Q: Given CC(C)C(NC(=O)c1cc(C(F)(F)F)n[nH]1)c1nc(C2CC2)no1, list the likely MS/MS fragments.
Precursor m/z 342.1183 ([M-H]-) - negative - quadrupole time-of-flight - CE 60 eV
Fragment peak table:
65.014 : 0.242 <C3HN2->; 68.994 : 0.052 <CF3->; 87.004 : 0.088; 112.000 : 0.212; 135.018 : 1.000 <C4H2F3N2->; 136.050 : 0.046 <C6H6N3O->; 146.042 : 0.048; 160.013 : 0.354 <C5HF3N3->; 162.006 : 0.029; 188.006 : 0.022
Collision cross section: 195.8
